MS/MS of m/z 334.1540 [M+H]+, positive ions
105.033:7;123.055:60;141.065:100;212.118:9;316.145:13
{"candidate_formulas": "C20H19N3O2 (-3.0 ppm), C13H24F4NO2P (-4.1 ppm), C9H24FN5O5S (-4.5 ppm); 23 CHNOPSFCl formulas within 5 ppm", "formula": "C20H19N3O2", "neutral_losses": "H2O (water) to 316.145", "diagnostic_ions": "105.033 = benzoyl", "rdbe": "13", "smiles": "Cc1ccc(NC(=O)c2cc(C)n(C)n2)c(C(=O)c2ccccc2)c1", "instrument": "Orbitrap ID-X", "collision_energy": "NCE 30"}
